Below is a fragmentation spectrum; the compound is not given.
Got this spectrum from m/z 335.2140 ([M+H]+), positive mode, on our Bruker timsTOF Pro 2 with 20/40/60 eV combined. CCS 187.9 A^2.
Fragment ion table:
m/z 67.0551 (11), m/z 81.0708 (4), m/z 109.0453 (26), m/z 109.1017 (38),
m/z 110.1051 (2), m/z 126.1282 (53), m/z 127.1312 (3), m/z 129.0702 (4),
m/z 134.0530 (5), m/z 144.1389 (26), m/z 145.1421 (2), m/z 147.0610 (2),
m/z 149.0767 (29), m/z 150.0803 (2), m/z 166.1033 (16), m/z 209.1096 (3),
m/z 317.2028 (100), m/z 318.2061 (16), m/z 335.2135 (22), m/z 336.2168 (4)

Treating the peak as [M+H]+ leaves a neutral of 335.2140 - 1.0073 = 334.2067 Da.
Candidate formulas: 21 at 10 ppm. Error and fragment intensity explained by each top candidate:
C19H27FN2O2 +3.2 ppm, 88%
C22H26N2O +6.6 ppm, 64%
C12H24F2N8O +7.8 ppm, 47%
Under C19H27FN2O2, m/z 149.0767 reads as C10H10F+; under C22H26N2O it has no valid formula.
Formula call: C19H27FN2O2 | +3.2 ppm | RDBE 7
Proposed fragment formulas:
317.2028 C19H26FN2O+, loss of water (H2O)
166.1033 C10H13FN+, loss of C9H15NO2
149.0767 C10H10F+, loss of C9H18N2O2
144.1389 C8H18NO+, loss of C11H10FNO
126.1282 C8H16N+, loss of C11H12FNO2
109.1017 C8H13+, loss of C11H15FN2O2
109.0453 C7H6F+, loss of C12H22N2O2; fluorobenzyl
Solution: 1-{2-[(1RS,2RS)-2-hydroxycyclohexyl]ethyl}-3-[(1r,3r)-3-(2-fluorophenyl)cyclobutyl]urea (C19H27FN2O2), SMILES O=C(NCCC1CCCCC1O)NC1CC(c2ccccc2F)C1.
